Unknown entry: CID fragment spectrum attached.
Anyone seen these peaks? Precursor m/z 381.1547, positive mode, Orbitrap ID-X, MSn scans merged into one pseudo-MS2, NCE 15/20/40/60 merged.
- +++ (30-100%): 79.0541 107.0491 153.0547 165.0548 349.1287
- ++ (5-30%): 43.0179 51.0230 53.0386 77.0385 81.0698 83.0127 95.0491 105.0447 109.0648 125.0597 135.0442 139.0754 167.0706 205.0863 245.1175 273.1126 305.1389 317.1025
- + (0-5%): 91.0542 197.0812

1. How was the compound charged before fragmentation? [M+H]+
2. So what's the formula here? C19H24O8
3. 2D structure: COC(=O)c1c(C)cc(OC2=C(C)C(=O)C(O)C(C)(OC)C2O)c(C)c1O
4. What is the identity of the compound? methyl 4-(4,6-dihydroxy-5-methoxy-2,5-dimethyl-3-oxocyclohexen-1-yl)oxy-2-hydroxy-3,6-dimethylbenzoate
